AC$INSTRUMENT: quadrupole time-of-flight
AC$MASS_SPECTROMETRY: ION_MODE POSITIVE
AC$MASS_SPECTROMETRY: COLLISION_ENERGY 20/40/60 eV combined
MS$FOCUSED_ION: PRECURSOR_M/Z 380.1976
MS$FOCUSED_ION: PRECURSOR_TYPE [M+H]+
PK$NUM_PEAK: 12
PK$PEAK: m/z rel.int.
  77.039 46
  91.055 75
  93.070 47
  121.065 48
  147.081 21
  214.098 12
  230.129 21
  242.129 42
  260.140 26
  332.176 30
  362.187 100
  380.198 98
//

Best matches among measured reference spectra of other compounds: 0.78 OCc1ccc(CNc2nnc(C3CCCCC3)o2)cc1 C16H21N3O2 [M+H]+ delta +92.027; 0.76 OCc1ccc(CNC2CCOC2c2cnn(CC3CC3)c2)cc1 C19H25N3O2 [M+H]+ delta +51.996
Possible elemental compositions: C13H27FN7O3P (+1.6 ppm), C22H25N3O3 (+1.9 ppm), C18H29F3NO2P (+4.0 ppm), C15H22FN9O2 (+6.0 ppm), C19H27ClFN5 (-9.4 ppm); 58 CHNOPSFCl formulas within 10 ppm
Molecular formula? C22H25N3O3
Assign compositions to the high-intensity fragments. 362.187 C22H24N3O2+; 121.065 C8H9O+; 91.055 C7H7+
What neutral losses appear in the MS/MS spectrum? H2O (water) to 362.187
Q: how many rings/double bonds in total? 12
Structure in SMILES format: CCn1c(C2OCCC2c2ccccc2)nn(Cc2ccc(CO)cc2)c1=O
